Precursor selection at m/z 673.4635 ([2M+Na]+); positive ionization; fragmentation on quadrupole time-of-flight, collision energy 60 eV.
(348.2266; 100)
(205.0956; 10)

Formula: C17H31N3O3
Fragments: 348.2266 C17H31N3NaO3+, 205.0956 C9H14N2NaO2+
Name: N-[(5-oxo-1-propylpyrrolidin-3-yl)methyl]-2-(propan-2-yl)-1,4-oxazepane-4-carboxamide
Smiles: CCCN1CC(CNC(=O)N2CCCOC(C(C)C)C2)CC1=O
